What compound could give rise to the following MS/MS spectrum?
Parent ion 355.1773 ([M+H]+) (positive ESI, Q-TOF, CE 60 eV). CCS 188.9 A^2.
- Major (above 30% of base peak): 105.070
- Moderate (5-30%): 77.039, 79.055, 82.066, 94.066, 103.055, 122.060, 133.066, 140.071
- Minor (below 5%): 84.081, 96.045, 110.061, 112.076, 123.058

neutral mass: 354.1692
precursor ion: C19H23N4O3+
fragments: 133.066 C9H9O+, 122.060 C7H8NO+, 105.070 C8H9+, 103.055 C8H7+, 96.045 C5H6NO+, 94.066 C6H8N+, 82.066 C5H8N+, 77.039 C6H5+
diagnostic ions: 77.039 = phenyl
formula: C19H22N4O3
rdbe: 11
groups: amide; lactam; benzene ring
smiles: Cc1ccc(C)c(C(=O)N2CC(N3CC(c4nc(C)no4)CC3=O)C2)c1
